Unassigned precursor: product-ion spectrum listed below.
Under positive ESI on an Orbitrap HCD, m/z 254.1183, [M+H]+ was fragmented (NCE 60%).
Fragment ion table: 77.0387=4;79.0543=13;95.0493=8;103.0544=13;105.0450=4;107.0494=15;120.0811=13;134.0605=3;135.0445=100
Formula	C16H15NO2
Groups	phenol, benzene ring
Smiles	c1cccc(C2COC(c3ccc(C)cc3O)=N2)c1
